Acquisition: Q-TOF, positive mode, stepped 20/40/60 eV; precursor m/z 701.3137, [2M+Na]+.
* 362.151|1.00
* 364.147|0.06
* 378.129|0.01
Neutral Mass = 339.1617
Formula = C16H25N3O3S
